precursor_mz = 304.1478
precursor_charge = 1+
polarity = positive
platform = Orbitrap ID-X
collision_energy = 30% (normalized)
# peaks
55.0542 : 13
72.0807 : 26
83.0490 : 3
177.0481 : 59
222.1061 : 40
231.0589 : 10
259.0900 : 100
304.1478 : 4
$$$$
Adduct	[M+H]+
Candidate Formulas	C16H21N3OS (0.0 ppm), C10H20F3N3O4 (-0.2 ppm), C12H24ClF2NO3 (-2.5 ppm); 12 CHNOPSFCl formulas within 5 ppm
Formula	C16H21N3OS
Neutral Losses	C2H7N (dimethylamine or ethylamine) to 259.0900
Smiles	CN(C)CCN(C(=O)C1CCC1)c1nc2ccccc2s1
